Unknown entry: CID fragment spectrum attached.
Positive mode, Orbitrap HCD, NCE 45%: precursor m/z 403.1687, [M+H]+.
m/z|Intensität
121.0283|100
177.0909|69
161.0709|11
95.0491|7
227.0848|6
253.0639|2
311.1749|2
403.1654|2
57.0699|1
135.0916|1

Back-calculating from [M+H]+, 403.1687 - 1.0073 yields a neutral mass of 402.1614 Da.
68 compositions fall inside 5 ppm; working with C21H26N2O4S (+0.2 ppm; RDBE 10).
Fragment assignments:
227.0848 C10H15N2O2S+, loss of C11H12O2
177.0909 C11H13O2+, loss of C10H14N2O2S
161.0709 C9H9N2O+, loss of C12H18O3S
121.0283 C7H5O2+, loss of C14H22N2O2S
95.0491 C6H7O+, loss of C15H20N2O3S
Structural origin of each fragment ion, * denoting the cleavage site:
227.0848 *Nc1cc(N2CCCS2(=O)=O)ccc1C
177.0909 *C(=O)c1ccc(OCCCC)cc1
121.0283 *Oc1ccc(C(*)=O)cc1
95.0491 *Oc1ccc(*)cc1
Compound: c1cc(C)c(NC(=O)c2ccc(OCCCC)cc2)cc1N1CCCS1(=O)=O; Formula: C21H26N2O4S
